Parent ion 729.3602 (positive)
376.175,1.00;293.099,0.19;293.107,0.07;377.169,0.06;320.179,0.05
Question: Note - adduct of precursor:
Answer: [2M+Na]+
Question: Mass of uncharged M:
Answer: 353.1852
Question: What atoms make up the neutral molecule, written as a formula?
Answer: C19H23N5O2
Question: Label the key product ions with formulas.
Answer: 376.175 C19H23N5NaO2+
Question: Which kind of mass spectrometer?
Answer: Bruker timsTOF Pro 2
Question: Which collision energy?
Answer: 60 eV
Question: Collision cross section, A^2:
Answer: 275.7
